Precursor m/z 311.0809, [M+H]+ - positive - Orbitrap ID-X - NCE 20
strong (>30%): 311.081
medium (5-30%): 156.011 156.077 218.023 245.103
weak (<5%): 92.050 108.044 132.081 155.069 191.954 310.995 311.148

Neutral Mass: 310.0736
Precursor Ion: C12H15N4O4S+
Fragments: 218.023 C6H8N3O4S+, 156.077 C6H10N3O2+, 156.011 C6H6NO2S+
Formula: C12H14N4O4S
Rdbe: 8
Class: Benzenoids > Benzene and substituted derivatives > Benzenesulfonamides
Groups: methoxy; aniline nitrogen; sulfonamide; benzene ring; pyrimidine
Smiles: COc1cc(NS(=O)(=O)c2ccc(N)cc2)nc(OC)n1
Name: sulfadimethoxine
